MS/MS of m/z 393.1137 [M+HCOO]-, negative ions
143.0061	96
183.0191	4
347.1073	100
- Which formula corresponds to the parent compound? C17H18ClFN4O
- Which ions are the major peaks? 347.1073 C17H17ClFN4O-; 143.0061 C7H5ClF-
- Loss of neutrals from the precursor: CH2O2 (formic acid from the adduct) to 347.1073
- Determine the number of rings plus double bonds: 10
- Molecular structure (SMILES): O=C(Cc1ccc(F)cc1Cl)NCC1CCCN1c1cccnn1
- Putative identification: 2-(2-chloro-4-fluorophenyl)-N-{[1-(pyridazin-3-yl)pyrrolidin-2-yl]methyl}acetamide
- Which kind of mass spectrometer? Bruker timsTOF Pro 2
- Energy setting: stepped 20/40 eV
- Collision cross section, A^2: 191.0
